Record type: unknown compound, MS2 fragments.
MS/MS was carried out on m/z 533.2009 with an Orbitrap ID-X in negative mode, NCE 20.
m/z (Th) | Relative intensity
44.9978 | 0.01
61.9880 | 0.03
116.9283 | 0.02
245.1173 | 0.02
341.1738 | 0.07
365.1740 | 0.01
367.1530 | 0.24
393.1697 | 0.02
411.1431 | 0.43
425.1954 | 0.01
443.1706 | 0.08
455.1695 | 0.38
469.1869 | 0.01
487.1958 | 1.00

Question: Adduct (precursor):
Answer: [M+HCOO]-
Question: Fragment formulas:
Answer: 487.1958 C26H31O9-, 455.1695 C25H27O8-, 443.1706 C24H27O8-, 411.1431 C23H23O7-, 367.1530 C22H23O5-, 341.1738 C21H25O4-
Question: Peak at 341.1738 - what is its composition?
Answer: C21H25O4-
Question: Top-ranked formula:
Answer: C26H32O9
Question: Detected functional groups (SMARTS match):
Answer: ester, lactone, ketone, alcohol, methoxy
Question: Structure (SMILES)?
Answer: C=C1CC2C3(C)C(=C(O)C(=O)C2(C)C2(C(=O)OC)C(=O)C(C)OC(=O)C12C)C(C)(C)C(=O)CC3O
